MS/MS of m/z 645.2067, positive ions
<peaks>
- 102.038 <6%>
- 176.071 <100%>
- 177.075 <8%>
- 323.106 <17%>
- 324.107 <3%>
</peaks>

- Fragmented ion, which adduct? [2M+H]+
- What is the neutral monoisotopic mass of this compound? 322.0987
- So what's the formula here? C15H18N2O4S
- Assigned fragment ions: 176.071 C10H10NO2+; 102.038 C4H8NS+
- Sum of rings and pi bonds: 8
- Elucidated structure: CC(=O)NCc1ccc(C(=O)NC2(C(=O)O)CCSC2)cc1
- Name: 3-[4-(acetamidomethyl)benzamido]thiolane-3-carboxylic acid
- MS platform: Bruker timsTOF Pro 2
- Which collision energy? 40 eV
- CCS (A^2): 247.2
